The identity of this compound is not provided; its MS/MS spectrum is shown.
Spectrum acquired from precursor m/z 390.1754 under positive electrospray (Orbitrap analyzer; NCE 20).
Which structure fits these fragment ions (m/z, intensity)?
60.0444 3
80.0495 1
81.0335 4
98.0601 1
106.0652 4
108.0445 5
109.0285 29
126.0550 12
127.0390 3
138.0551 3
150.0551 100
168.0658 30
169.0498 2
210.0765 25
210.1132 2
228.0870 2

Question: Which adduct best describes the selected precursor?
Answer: [M+H]+
Question: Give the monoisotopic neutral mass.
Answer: 389.1686
Question: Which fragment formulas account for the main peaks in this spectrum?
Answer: 210.0765 C10H12NO4+; 168.0658 C8H10NO3+; 150.0551 C8H8NO2+; 126.0550 C6H8NO2+; 109.0285 C6H5O2+; 108.0445 C6H6NO+; 106.0652 C7H8N+; 81.0335 C5H5O+
Question: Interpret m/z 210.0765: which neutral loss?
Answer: C7H16O5
Question: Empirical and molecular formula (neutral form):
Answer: C17H27NO9
Question: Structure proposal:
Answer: CC(=O)NC1C(OC(C)C)OC(COC(C)=O)C(OC(C)=O)C1OC(C)=O
